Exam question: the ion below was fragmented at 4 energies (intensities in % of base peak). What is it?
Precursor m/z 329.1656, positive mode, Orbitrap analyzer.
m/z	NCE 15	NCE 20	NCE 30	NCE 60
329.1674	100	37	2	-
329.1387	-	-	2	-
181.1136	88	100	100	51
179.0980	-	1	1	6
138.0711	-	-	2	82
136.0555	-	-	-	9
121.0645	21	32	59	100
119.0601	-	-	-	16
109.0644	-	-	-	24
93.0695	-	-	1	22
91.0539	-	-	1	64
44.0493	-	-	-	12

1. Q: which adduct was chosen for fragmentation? [M+H]+
2. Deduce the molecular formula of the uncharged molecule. C19H21FN2O2
3. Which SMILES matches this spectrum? COc1ccccc1CC(=O)N1CCN(c2ccc(F)cc2)CC1
4. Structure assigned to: 1-(4-fluorophenyl)-4-[(2-methoxyphenyl)acetyl]piperazine
